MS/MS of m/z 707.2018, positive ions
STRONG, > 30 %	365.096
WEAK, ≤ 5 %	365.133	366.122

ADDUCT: [2M+Na]+
NEUTRAL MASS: 342.1072
FORMULA: C15H22N2O3S2
PRECURSOR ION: C30H44N4NaO6S4+
INSTRUMENT: Bruker timsTOF Pro 2
COLLISION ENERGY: stepped 20/40/60 eV
CCS: 255.7
